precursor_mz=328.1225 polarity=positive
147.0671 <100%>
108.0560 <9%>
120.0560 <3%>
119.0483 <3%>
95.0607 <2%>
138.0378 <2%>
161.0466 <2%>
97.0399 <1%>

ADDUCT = [M+H]+
CANDIDATE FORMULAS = C16H17N5OS (-0.5 ppm), C14H19FN3O3P (+1.3 ppm), C8H19ClFN9S (-1.4 ppm), C17H23Cl2NO (-1.4 ppm); 25 CHNOPSFCl formulas within 5 ppm
FORMULA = C16H17N5OS
PRECURSOR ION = C16H18N5OS+
FRAGMENTS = 147.0671 C7H7N4+
SMILES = n1cc(NCCC(=O)Nc2ccc(SC)cc2)n2ccncc12
NAME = 3-({IMIDAZO[1,2-A]PYRAZIN-3-YL}AMINO)-N-[4-(METHYLSULFANYL)PHENYL]PROPANAMIDE
INSTRUMENT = Orbitrap ID-X
COLLISION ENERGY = NCE 60%
